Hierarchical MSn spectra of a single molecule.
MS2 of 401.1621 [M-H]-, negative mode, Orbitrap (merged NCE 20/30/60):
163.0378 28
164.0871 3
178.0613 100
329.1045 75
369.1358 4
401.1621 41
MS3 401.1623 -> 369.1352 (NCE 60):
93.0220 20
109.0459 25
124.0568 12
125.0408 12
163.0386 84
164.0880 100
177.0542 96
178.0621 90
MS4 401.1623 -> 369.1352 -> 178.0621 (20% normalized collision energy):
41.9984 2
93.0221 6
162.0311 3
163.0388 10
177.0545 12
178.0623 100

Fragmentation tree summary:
C20H22FN4O4- -(CH4O)-> C19H18FN4O3- -(C11H10FNO)-> C8H8N3O2-
{"formula": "C20H23FN4O4", "smiles": "COCCCn1c(C(=O)Nc2ccc(C)c(F)c2)cc2c(=O)n(C)c(=O)n(C)c21"}
